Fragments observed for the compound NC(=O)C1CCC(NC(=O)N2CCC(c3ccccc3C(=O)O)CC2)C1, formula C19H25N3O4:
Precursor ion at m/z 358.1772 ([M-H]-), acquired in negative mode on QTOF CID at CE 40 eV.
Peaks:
Product m/z: 204.103 158.097 127.087 160.113 110.060
int: 1.00 0.25 0.10 0.06 0.03
ion: [C12H14NO2-] [C11H12N-] [C6H11N2O-] [C11H14N-] [C6H8NO-]
Collision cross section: 182.3
